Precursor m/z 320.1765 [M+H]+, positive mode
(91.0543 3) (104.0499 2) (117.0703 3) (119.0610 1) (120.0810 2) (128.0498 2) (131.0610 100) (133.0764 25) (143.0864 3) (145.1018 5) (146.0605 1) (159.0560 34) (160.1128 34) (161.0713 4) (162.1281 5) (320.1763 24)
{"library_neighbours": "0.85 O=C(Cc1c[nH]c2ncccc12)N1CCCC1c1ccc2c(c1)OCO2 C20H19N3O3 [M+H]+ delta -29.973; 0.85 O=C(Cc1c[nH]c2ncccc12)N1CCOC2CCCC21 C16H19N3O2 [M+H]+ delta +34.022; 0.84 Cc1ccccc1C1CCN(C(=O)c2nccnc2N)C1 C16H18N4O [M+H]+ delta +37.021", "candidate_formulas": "C20H21N3O (+2.4 ppm), C10H19F2N9O (+3.6 ppm), C12H25F4N3S (-4.1 ppm), C14H23F2N3O3 (-4.8 ppm), C15H27FNO3P (-6.4 ppm); 23 CHNOPSFCl formulas within 10 ppm", "formula": "C20H21N3O", "smiles": "CC1CC(c2ccccc2)CN1C(=O)Cc1c[nH]c2ncccc12", "name": "1-(2-methyl-4-phenylpyrrolidin-1-yl)-2-{1H-pyrrolo[2,3-b]pyridin-3-yl}ethan-1-one", "instrument": "Bruker timsTOF Pro 2", "collision_energy": "40 eV", "ccs": "188.9"}
